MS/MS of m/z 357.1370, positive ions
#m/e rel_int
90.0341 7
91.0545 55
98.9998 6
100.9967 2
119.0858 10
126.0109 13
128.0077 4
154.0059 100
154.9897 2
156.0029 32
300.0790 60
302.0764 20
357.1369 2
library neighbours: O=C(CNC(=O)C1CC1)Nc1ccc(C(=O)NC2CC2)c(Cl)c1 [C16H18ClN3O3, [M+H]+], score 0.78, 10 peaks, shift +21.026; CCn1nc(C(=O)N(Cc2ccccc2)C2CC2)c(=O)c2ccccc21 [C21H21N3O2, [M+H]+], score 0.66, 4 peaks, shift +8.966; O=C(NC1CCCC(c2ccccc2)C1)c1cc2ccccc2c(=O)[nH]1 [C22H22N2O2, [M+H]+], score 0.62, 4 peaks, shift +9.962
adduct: [M+H]+
formula: C20H21ClN2O2
fragments: 300.0790 C17H15ClNO2+, 154.0059 C7H5ClNO+, 126.0109 C6H5ClN+, 119.0858 C9H11+, 91.0545 C7H7+, 90.0341 C6H4N+
diagnostic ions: 91.0545 = benzyl/tropylium
smiles: CCC(C(=O)Nc1ccc(C(=O)NC2CC2)c(Cl)c1)c1ccccc1
instrument: Bruker timsTOF Pro 2
collision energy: stepped 20/40/60 eV
ccs: 193.3
